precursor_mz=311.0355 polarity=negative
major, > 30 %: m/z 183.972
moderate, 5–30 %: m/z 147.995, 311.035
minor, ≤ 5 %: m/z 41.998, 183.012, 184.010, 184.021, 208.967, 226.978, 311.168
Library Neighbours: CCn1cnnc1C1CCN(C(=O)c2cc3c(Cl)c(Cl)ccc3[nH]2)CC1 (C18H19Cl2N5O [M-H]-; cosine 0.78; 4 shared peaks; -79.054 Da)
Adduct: [M-H]-
Formula: C14H14Cl2N2O2
Fragments: 183.972 C8H4Cl2N-, 147.995 C8H3ClN-, 41.998 CNO-
Diagnostic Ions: 41.998 = cyanate
Rdbe: 8
Smiles: CC1(NC(=O)c2cc3c(Cl)c(Cl)ccc3[nH]2)CCOC1
Instrument: Orbitrap ID-X
Collision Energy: NCE 45%
